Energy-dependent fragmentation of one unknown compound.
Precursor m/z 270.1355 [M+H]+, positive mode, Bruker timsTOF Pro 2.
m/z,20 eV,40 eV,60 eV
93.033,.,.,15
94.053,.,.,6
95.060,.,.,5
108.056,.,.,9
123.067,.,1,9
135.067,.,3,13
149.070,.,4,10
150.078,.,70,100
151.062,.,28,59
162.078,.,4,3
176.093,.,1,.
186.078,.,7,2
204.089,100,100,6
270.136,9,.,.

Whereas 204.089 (C9H10N5O+) is the most intense fragment under gentle conditions, 150.078 (C6H8N5+) prevails under harsh ones.
Formula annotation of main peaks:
204.089 C9H10N5O+; 150.078 C6H8N5+; 149.070 C8H9N2O+; 135.067 C6H7N4+
What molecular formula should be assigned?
C14H15N5O
Translate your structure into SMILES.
Cc1ncc(-c2noc(C3CC4C=CC3C4)n2)c(N)n1
